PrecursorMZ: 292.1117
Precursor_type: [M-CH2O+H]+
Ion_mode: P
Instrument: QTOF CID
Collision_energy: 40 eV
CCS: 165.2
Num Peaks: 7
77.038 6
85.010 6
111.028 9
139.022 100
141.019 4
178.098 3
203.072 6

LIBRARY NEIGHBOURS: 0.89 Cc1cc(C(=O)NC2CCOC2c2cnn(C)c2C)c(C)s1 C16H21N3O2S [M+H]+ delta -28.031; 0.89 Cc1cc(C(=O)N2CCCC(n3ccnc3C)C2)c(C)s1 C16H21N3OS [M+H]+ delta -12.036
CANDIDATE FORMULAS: C15H19N3O3S (+0.9 ppm), C11H22ClF2NO5 (-1.5 ppm), C16H12FN7 (+3.6 ppm), C12H17F6NO2 (-4.2 ppm), C17H17F2NO3 (-8.3 ppm); 51 CHNOPSFCl formulas within 10 ppm
FORMULA: C15H19N3O3S
FRAGMENTS: 139.022 C7H7OS+, 111.028 C6H7S+
SMILES: COC1CC(c2nc(C)no2)N(C(=O)c2cc(C)sc2C)C1
